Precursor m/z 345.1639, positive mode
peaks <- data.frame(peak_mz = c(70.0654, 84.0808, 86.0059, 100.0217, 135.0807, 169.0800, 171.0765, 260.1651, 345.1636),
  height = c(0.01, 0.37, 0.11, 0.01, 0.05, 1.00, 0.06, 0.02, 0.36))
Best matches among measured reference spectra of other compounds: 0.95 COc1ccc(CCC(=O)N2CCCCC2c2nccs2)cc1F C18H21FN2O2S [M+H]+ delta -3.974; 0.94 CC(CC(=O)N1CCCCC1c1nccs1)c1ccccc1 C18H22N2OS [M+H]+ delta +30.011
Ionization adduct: [M+H]+
Neutral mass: 344.1558
Formulas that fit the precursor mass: C19H21F5 (+0.8 ppm), C19H24N2O2S (+2.3 ppm), C14H25ClN6S (+4.7 ppm); 64 CHNOPSFCl formulas within 10 ppm
Assigned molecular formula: C19H24N2O2S
Best-matching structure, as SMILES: CCOc1ccc(CCC(=O)N2CCCCC2c2nccs2)cc1
Title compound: 3-(4-ethoxyphenyl)-1-[2-(1,3-thiazol-2-yl)piperidin-1-yl]propan-1-one
Instrument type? Bruker timsTOF Pro 2
Which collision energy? 20 eV
CCS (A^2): 175.6
